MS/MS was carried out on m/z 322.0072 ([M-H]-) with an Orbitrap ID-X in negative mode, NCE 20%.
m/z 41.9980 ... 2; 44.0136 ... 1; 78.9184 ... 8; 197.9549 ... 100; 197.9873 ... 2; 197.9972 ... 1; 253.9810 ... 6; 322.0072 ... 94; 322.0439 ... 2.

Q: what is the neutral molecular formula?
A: C14H14BrNO3
Q: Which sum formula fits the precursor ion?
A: C14H13BrNO3-
Q: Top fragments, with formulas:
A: 253.9810 C10H9BrNO2-, 197.9549 C7H5BrNO-, 78.9184 Br-
Q: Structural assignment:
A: O=C(NCCC(O)c1ccoc1)c1cccc(Br)c1
